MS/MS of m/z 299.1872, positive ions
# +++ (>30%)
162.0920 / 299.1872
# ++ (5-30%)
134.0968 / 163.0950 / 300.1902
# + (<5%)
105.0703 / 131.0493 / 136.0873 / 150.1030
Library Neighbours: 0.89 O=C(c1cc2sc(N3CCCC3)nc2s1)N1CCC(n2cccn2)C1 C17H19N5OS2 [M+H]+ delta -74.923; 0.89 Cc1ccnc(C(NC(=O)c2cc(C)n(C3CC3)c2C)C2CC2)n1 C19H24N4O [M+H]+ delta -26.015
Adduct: [M+H]+
Candidate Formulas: C17H22N4O (+1.9 ppm), C16H26O5 (+6.4 ppm), C10H27N4O4P (+9.8 ppm); 18 CHNOPSFCl formulas within 10 ppm
Formula: C17H22N4O
Smiles: CCN(Cc1ccc(C(=O)N(C)C)cc1)c1nccc(C)n1
Name: 4-{[ethyl(4-methylpyrimidin-2-yl)amino]methyl}-N,N-dimethylbenzamide
Instrument: Bruker timsTOF Pro 2
Collision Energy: 20 eV
Ccs: 177.4
